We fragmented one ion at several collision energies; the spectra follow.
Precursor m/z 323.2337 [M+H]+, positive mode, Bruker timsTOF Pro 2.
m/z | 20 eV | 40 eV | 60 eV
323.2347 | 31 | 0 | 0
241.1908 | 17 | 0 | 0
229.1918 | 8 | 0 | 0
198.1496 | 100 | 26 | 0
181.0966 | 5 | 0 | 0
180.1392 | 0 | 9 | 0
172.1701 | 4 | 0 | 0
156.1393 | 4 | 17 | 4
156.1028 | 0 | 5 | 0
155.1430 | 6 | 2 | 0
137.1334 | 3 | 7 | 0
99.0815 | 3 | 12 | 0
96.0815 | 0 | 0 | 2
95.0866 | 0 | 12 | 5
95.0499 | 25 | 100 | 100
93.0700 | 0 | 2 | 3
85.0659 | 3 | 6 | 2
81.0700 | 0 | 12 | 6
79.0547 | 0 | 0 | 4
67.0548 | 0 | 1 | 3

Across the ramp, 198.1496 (C11H20NO2+) is the base peak at the low end and 95.0499 (C6H7O+) at the high end.
Fragments: 241.1908 C13H25N2O2+, 198.1496 C11H20NO2+, 156.1393 C9H18NO+, 99.0815 C6H11O+, 95.0866 C7H11+, 95.0499 C6H7O+, 81.0700 C6H9+
Formula: C18H30N2O3
Smiles: Cc1ccc(CN(C)C(=O)NCC2CCCOC2C(C)(C)C)o1
